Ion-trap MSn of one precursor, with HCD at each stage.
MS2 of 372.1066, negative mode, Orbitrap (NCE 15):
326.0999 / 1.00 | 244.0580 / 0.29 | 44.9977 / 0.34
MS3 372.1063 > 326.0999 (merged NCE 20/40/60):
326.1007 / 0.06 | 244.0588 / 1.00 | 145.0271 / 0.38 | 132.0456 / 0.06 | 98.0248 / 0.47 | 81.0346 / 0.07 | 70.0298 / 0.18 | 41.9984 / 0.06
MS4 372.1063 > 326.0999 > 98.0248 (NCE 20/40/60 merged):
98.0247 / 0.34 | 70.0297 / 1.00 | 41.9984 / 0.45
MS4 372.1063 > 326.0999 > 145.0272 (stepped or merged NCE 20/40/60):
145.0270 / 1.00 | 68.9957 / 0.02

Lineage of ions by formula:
C17H17F3NO5- -(CH2O2)-> C16H15F3NO3- -(C12H11F3O)-> C4H4NO2-
C17H17F3NO5- -(CH2O2)-> C16H15F3NO3- -(C9H11NO3)-> C7H4F3-
1. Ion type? [M+HCOO]-
2. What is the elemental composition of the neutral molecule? C16H16F3NO3
3. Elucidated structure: CC(O)(CNC(=O)c1ccccc1C(F)(F)F)Cc1ccco1
